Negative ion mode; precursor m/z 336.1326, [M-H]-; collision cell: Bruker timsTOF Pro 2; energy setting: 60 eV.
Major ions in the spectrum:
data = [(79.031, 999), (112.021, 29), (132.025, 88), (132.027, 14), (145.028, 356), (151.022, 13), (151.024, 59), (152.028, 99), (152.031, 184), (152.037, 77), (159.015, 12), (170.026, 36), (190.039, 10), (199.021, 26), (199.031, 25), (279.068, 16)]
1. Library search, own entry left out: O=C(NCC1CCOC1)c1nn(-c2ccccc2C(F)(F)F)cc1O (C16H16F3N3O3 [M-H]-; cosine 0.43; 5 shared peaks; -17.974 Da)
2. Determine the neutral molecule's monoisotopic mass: 337.1402
3. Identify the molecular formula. C17H18F3N3O
4. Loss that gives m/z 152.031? C9H13FN2O
5. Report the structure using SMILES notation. c1(C(F)(F)F)cccc(C(NC(=O)c2cncnc2)C(C)(C)C)c1
